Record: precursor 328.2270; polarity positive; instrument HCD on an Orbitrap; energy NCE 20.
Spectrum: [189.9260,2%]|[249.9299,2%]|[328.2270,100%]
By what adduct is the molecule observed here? [M+H]+
Neutral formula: C21H29NO2
